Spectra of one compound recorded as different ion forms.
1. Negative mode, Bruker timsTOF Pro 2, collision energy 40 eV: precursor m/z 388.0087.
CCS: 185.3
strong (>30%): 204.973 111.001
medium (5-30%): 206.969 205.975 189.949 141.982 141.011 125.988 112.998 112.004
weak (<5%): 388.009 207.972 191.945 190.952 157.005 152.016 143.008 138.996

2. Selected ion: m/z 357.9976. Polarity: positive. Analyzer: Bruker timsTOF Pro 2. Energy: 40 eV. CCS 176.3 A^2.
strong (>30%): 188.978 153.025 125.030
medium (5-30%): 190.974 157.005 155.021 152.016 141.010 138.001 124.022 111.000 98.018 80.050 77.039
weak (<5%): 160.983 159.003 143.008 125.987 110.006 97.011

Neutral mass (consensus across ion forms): 389.0160 from 388.0087 as [M-H]-; 389.0165 from 357.9976 as [M+H-CH3OH]+
Which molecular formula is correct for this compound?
C15H16ClNO5S2
Main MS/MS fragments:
from the [M+H-CH3OH]+ precursor, 188.978 C7H6ClO2S+, 153.025 C7H7NOS+, 141.010 C7H6ClO+, 138.001 C6H4NOS+, 125.030 C6H7NS+
Resolved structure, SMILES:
COC(=O)c1c(NS(=O)(=O)c2ccc(OC)c(Cl)c2)sc(C)c1C
